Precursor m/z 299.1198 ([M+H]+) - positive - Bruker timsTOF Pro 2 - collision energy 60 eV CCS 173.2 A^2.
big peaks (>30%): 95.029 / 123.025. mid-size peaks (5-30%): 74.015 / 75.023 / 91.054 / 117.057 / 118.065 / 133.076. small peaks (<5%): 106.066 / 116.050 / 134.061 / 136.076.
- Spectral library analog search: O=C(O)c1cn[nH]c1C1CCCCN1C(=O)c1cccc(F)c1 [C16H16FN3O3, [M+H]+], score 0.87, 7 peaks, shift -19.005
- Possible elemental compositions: C17H15FN2O2 (+2.6 ppm), C9H22N4O3S2 (-2.7 ppm), C9H14N8O4 (-4.3 ppm), C12H18N4O3S (+8.6 ppm), C14H19FN2O2S (-8.7 ppm); 36 CHNOPSFCl formulas within 10 ppm
- Identify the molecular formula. C17H15FN2O2
- Identify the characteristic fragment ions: 91.054 = benzyl/tropylium
- Functional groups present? amide; benzene ring; aryl fluoride
- Give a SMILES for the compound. CC(=O)N1CCc2cc(NC(=O)c3ccccc3F)ccc21
